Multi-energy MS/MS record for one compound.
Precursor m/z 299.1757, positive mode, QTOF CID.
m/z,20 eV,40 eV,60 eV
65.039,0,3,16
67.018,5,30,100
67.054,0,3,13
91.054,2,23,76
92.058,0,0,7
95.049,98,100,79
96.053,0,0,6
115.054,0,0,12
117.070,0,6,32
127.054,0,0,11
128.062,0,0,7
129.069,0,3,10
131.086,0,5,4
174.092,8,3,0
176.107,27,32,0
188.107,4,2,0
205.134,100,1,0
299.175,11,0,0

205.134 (C12H17N2O+) rules the low-energy spectrum, and 67.018 (C4H3O+) rules the high-energy one.
adduct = [M+H]+
fragments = 205.134 C12H17N2O+, 176.107 C11H14NO+, 127.054 C10H7+, 117.070 C9H9+, 115.054 C9H7+, 95.049 C6H7O+, 91.054 C7H7+, 67.054 C5H7+
formula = C18H22N2O2
smiles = CN1C(=O)CC(CNC(=O)C=C2CCC2)C1c1ccccc1
name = 2-cyclobutylidene-N-{[(2R,3S)-1-methyl-5-oxo-2-phenylpyrrolidin-3-yl]methyl}acetamide
